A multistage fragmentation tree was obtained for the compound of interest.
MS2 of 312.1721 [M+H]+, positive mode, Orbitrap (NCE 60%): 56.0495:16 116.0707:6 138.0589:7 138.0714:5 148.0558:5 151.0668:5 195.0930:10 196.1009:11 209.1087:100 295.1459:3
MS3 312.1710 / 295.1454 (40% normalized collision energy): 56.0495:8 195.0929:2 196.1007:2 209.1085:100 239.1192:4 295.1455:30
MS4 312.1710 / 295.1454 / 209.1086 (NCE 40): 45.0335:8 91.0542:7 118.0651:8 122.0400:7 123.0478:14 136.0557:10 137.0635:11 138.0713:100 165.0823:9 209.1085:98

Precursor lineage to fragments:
C15H23FN3O3+, minus H3N gives C15H20FN2O3+, minus C4H6O2 gives C11H14FN2O+
FORMULA: C15H22FN3O3
NAME: BL6BV7F8EG
SMILES: C(C(O)CN)N(C(C)=O)c1ccc(N2CCOCC2)c(F)c1
